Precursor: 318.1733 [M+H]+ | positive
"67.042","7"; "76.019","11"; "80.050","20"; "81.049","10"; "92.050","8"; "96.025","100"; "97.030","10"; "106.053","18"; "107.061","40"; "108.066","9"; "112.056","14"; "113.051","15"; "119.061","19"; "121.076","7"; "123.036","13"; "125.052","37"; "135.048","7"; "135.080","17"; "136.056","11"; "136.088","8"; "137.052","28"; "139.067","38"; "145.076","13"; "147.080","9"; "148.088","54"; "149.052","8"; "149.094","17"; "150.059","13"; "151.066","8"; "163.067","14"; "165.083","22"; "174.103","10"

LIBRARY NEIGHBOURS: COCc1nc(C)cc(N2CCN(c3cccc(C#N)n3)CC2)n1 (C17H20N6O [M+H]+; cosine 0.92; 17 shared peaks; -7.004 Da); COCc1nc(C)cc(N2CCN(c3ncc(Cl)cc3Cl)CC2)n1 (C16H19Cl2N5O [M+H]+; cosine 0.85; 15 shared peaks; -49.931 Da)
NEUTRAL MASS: 317.1652
FORMULA: C16H20FN5O
SMILES: Fc1cccnc1N1CCN(c2cc(C)nc(COC)n2)CC1
INSTRUMENT: Bruker timsTOF Pro 2
COLLISION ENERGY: 60 eV
CCS: 178.1
